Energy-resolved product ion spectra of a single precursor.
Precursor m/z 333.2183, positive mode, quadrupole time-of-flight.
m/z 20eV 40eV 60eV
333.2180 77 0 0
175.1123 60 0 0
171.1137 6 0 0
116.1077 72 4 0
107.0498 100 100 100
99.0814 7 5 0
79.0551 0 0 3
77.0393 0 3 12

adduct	[M+H]+
fragments	175.1123 C12H15O+, 116.1077 C6H14NO+, 107.0498 C7H7O+, 77.0393 C6H5+
formula	C19H28N2O3
smiles	CC(NC(=O)NCc1ccc(OC2CCCC2)cc1)C1CCOC1
name	1-{[4-(cyclopentyloxy)phenyl]methyl}-3-[1-(oxolan-3-yl)ethyl]urea
